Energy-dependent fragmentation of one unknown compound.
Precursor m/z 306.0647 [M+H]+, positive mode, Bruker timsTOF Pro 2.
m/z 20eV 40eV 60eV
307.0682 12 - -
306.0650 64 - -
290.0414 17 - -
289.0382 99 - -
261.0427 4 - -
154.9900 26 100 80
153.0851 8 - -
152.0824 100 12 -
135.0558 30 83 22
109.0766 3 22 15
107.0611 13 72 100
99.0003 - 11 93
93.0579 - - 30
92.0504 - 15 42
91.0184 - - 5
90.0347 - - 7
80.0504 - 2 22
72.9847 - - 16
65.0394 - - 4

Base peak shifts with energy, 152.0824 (C7H10N3O+) first, then 107.0611 (C6H7N2+) at the top of the ramp.
FRAGMENTS	289.0382 C14H10ClN2O3+, 154.9900 C7H4ClO2+, 152.0824 C7H10N3O+, 135.0558 C7H7N2O+, 109.0766 C6H9N2+, 107.0611 C6H7N2+, 99.0003 C5H4Cl+, 93.0579 C6H7N+
FORMULA	C14H12ClN3O3
NAME	N-[4-(carbamoylamino)phenyl]-2-chloro-6-hydroxybenzamide
SMILES	NC(=O)Nc1ccc(NC(=O)c2c(O)cccc2Cl)cc1
